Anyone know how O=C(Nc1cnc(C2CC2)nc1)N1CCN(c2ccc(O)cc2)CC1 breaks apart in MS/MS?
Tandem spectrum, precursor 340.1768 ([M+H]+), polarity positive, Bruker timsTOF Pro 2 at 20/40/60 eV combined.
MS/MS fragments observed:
162.067	999	C8H8N3O+
179.118	370	C10H15N2O+
134.035	181	C6H4N3O+
136.076	51	C8H10NO+
107.061	28	C6H7N2+
106.040	26	C5H4N3+
Collision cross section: 193.3
